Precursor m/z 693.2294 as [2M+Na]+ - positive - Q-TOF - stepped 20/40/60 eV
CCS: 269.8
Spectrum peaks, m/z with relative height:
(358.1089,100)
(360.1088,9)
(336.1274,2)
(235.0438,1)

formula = C17H21NO4S
fragments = 358.1089 C17H21NNaO4S+
